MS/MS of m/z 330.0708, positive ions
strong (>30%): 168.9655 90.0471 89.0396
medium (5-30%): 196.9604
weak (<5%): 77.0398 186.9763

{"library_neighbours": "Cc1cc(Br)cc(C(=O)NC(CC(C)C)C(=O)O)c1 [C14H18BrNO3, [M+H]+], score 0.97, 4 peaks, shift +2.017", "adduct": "[M+H]+", "neutral_mass": "329.0627", "formula": "C14H20BrNO3", "smiles": "COCCC(C)(O)CNC(=O)c1ccc(Br)c(C)c1", "instrument": "Bruker timsTOF Pro 2", "collision_energy": "60 eV", "ccs": "170.1"}
